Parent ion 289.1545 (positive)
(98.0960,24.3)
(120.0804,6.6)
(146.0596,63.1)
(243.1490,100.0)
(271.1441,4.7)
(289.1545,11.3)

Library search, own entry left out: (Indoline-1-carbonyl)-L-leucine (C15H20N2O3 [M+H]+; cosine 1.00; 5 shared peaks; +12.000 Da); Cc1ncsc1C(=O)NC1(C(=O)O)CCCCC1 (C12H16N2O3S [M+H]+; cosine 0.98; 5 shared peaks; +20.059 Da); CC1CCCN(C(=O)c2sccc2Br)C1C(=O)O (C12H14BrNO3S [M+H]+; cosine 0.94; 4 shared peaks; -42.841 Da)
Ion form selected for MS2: [M+H]+
Give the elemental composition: C16H20N2O3
Please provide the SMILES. O=C(NC1(C(=O)O)CCCCC1)N1CCc2ccccc21
Instrument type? Orbitrap ID-X
Collision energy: 20% (normalized)
